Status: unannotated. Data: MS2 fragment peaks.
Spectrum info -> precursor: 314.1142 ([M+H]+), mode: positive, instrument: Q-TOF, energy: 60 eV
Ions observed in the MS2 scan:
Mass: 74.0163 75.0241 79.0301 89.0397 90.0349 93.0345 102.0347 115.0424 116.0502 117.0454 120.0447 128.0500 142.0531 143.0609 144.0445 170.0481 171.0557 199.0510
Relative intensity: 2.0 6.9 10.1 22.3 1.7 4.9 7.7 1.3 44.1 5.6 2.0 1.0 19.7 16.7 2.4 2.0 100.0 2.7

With [M+H]+ as the ion type, we get M = 314.1142 - 1.0073 = 313.1069.
Even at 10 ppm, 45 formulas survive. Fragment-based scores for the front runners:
C16H15N3O4 +2.1 ppm, 100%
C10H16N7O3P +5.4 ppm, 100%
C14H12FN7O -5.8 ppm, 100%
C9H12FN9O3 +7.1 ppm, 100%
C16H16ClN5 -8.0 ppm, 99%
Candidate C16H15N3O4 preferred (+2.1 ppm, RDBE 11); candidates such as C10H16N7O3P achieve the same coverage only with more heteroatom kinds.
Major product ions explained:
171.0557 C10H7N2O+, loss of C6H9NO3
143.0609 C9H7N2+, loss of C7H9NO4
142.0531 C9H6N2+, loss of C7H10NO4
116.0502 C8H6N+, loss of C8H10N2O4
89.0397 C7H5+, loss of C9H11N3O4
Fragment-to-structure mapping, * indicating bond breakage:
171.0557 *c1cccc(Oc2cnccn2)c1
Answer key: 1-[3-(pyrazin-2-yloxy)benzoyl]pyrrolidine-2-carboxylic acid (C16H15N3O4); SMILES O=C(O)C1CCCN1C(=O)c1cccc(Oc2cnccn2)c1
